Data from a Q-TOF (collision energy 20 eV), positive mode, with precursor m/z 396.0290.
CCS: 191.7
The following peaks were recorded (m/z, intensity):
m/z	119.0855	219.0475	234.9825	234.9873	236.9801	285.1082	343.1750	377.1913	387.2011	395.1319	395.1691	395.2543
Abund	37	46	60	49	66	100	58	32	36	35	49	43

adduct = [M+H]+
neutral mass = 395.0206
formula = C15H13ClF3NO4S
smiles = COc1cc(S(=O)(=O)Nc2ccccc2C(F)(F)F)c(OC)cc1Cl
